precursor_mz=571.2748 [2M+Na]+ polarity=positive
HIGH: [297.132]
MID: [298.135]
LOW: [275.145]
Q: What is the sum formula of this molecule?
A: C14H18N4O2
Q: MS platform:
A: Bruker timsTOF Pro 2
Q: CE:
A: 20 eV
Q: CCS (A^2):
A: 231.4
